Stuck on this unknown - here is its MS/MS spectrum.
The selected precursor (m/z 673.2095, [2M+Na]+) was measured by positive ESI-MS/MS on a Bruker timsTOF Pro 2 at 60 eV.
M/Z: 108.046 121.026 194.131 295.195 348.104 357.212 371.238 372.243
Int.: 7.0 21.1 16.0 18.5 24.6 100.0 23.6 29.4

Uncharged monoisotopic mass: 325.1096
Formula: C14H19N3O4S
Molecular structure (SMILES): COc1cc(C(C)C)c(S(=O)(=O)Nc2nnc(C)o2)cc1C
What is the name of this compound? 4-methoxy-5-methyl-N-(5-methyl-1,3,4-oxadiazol-2-yl)-2-(propan-2-yl)benzene-1-sulfonamide
